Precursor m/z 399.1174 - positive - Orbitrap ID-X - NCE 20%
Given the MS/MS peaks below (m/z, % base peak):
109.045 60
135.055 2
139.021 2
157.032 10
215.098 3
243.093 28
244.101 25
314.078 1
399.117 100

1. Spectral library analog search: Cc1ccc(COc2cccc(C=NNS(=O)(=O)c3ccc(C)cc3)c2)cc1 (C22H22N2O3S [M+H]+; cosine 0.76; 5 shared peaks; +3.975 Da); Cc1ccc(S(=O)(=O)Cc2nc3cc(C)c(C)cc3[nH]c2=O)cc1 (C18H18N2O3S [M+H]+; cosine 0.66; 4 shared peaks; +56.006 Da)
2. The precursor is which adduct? [M+H]+
3. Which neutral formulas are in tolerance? C21H19FN2O3S (+0.2 ppm), C15H22Cl2F2N4O2 (+3.4 ppm), C18H26ClF3S2 (-3.8 ppm), C16H15ClN10O (-4.4 ppm), C10H21F3N4O7S (+4.6 ppm); 95 CHNOPSFCl formulas within 5 ppm
4. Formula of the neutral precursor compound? C21H19FN2O3S
5. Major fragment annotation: 243.093 C14H12FN2O+, 157.032 C7H9O2S+, 109.045 C7H6F+
6. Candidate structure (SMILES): Cc1ccc(S(=O)(=O)NN=Cc2ccc(OCc3ccccc3F)cc2)cc1
